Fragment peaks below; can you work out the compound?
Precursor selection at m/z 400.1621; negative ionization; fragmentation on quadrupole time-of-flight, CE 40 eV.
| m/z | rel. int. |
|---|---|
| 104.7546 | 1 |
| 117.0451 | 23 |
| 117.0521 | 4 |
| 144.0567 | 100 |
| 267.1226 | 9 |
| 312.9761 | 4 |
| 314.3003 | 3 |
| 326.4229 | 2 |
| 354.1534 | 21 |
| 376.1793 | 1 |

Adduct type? [M+HCOO]-. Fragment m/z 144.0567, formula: C8H6N3-. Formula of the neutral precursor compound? C18H21N5O3. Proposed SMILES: CNC(=O)C12CCOCC1CN(C(=O)c1ncn(-c3ccccc3)n1)C2. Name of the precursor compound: (3aR,7aR)-N-methyl-2-(1-phenyl-1H-1,2,4-triazole-3-carbonyl)-octahydropyrano[3,4-c]pyrrole-7a-carboxamide.
